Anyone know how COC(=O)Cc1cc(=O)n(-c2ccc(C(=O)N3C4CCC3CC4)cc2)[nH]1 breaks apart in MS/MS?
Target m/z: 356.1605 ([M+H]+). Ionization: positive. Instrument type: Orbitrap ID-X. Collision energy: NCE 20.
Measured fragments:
(153.0346 2)
(259.0716 7) <C13H11N2O4+>
(296.1398 20) <C17H18N3O2+>
(356.1606 100) <C19H22N3O4+>
